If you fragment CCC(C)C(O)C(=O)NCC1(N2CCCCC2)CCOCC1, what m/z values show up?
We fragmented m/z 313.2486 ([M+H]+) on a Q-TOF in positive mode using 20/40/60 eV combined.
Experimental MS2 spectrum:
LOW (0-5%): 132.1021; 79.0544 | MID (5-30%): 97.0654; 86.0968; 114.0917; 198.1496; 96.0813; 84.0812 | HIGH (30-100%): 313.2492; 228.1601
